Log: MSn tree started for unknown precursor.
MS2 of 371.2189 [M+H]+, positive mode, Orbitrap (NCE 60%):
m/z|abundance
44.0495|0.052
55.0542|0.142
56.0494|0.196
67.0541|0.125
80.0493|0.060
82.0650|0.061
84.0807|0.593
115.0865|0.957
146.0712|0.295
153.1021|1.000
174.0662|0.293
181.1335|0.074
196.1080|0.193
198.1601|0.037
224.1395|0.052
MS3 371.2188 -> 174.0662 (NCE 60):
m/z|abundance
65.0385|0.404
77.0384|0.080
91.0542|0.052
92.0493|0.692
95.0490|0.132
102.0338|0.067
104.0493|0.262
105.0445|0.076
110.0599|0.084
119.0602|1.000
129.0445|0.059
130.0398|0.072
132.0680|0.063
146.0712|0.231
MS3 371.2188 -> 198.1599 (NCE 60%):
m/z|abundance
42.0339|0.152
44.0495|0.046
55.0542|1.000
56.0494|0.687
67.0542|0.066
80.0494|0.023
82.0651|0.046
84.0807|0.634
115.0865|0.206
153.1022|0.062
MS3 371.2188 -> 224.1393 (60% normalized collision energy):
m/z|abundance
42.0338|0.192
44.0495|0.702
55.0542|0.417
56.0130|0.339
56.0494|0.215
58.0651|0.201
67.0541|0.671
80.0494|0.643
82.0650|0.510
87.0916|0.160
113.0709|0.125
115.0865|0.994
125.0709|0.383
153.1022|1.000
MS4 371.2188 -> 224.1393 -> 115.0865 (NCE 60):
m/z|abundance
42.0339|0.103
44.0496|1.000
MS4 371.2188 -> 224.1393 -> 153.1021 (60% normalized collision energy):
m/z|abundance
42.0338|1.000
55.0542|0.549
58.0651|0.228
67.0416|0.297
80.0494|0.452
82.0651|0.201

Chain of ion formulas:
C19H27N6O2+ -(C10H19N3O)-> C9H8N3O+
C19H27N6O2+ -(C9H7N3O)-> C10H20N3O+
C19H27N6O2+ -(C8H9N3)-> C11H18N3O2+ -(C6H7NO)-> C5H11N2O+
C19H27N6O2+ -(C8H9N3)-> C11H18N3O2+ -(C3H5NO)-> C8H13N2O+
Q: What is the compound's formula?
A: C19H26N6O2
Q: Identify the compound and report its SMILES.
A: [nH]1ncc2c(C)ccc(NC(=O)N3CCC(N4CCN(CC)C4=O)CC3)c12
